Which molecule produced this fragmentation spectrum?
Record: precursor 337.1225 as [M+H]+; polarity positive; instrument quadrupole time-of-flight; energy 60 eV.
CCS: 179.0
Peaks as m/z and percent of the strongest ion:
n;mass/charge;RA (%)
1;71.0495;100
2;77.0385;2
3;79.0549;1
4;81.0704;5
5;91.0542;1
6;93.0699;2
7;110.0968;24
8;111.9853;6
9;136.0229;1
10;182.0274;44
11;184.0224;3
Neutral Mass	336.1144
Precursor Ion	C16H21N2O4S+
Formula	C16H20N2O4S
Rdbe	8
Smiles	O=C(O)C1C2CCCC2CN1C(=O)c1csc(C2CCCO2)n1
Name	2-[2-(oxolan-2-yl)-1,3-thiazole-4-carbonyl]-octahydrocyclopenta[c]pyrrole-1-carboxylic acid
